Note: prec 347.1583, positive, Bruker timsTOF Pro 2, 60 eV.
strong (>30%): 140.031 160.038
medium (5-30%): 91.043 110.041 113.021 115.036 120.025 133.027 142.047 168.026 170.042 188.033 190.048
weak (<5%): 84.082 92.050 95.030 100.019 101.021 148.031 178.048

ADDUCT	[M+H]+
FORMULA	C16H21F3N2O3
SMILES	COCC1CN(C(=O)c2ccc(C(F)(F)F)nc2C)CC(C)(C)O1
